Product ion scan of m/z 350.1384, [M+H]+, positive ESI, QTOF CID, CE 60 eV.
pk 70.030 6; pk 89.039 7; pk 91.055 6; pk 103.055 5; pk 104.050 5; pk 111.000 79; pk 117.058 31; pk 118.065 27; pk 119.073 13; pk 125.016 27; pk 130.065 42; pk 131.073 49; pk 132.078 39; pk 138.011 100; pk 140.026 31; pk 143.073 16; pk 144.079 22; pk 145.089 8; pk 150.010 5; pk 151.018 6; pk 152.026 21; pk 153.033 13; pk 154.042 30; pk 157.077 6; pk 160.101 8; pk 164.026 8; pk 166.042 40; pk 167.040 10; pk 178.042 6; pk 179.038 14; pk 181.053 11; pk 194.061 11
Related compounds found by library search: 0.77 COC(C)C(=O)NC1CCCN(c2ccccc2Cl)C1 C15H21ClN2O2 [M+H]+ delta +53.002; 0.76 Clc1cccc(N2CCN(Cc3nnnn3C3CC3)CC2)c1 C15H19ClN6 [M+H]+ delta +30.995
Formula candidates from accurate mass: C13H20F5NO4 (-0.4 ppm), C16H20ClN5O2 (+1.6 ppm), C14H24FN3O2S2 (+4.9 ppm), C17H15N7O2 (+6.9 ppm); 72 CHNOPSFCl formulas within 10 ppm
Neutral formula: C16H20ClN5O2
Peak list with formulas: 166.042 C9H9ClN+; 138.011 C7H5ClN+; 131.073 C9H9N+; 130.065 C9H8N+; 111.000 C6H4Cl+
Which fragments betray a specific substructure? 125.016 = chlorobenzyl
Groups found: amide, methoxy, aniline nitrogen, benzene ring, piperazine, aryl chloride
Can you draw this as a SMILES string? c1cc(Cl)cc(N2CCN(C(=O)Cn3cc(COC)nn3)CC2)c1
Proper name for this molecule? 1-[4-(3-chlorophenyl)piperazin-1-yl]-2-[4-(methoxymethyl)-1H-1,2,3-triazol-1-yl]ethan-1-one
